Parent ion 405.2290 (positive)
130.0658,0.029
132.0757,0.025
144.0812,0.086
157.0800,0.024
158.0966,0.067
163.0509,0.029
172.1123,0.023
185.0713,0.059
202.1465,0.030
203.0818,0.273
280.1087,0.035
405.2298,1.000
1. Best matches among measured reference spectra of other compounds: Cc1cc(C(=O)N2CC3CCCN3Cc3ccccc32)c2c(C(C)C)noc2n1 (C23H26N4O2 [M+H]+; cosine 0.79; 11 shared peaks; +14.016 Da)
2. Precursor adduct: [M+H]+
3. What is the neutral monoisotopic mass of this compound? 404.2212
4. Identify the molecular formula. C24H28N4O2
5. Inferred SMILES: n1c(C)cc(C(=O)N2c3ccc(C)cc3C3CN(C)CCC32)c2c(C(C)C)noc12
6. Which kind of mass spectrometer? Bruker timsTOF Pro 2
7. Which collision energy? stepped 20/40/60 eV
8. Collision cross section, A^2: 203.6
